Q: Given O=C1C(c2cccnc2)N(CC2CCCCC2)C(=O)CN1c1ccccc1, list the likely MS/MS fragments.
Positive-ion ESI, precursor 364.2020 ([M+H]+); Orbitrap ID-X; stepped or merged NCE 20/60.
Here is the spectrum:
tall (30-100%):
120.0444,364.2016
medium (5-30%):
92.0494,106.0651,175.0504,268.1081
short (0-5%):
55.0542,80.0494,105.0448,107.0604,135.0553,195.0919
